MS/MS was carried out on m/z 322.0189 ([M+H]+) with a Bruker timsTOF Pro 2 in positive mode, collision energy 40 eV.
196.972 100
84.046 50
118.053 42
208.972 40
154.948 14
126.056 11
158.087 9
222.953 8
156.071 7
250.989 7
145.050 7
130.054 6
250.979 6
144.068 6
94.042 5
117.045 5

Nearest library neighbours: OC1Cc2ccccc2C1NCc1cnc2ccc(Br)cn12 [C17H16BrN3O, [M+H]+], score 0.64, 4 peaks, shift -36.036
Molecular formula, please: C13H12BrN3O2
Candidate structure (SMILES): CC(=O)N1CC(c2nc(-c3ccccc3Br)no2)C1
